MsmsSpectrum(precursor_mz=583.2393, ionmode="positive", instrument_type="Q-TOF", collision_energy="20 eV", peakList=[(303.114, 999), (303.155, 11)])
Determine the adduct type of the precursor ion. [2M+Na]+
Deduce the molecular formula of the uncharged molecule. C14H20N2O2S
RDB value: 6
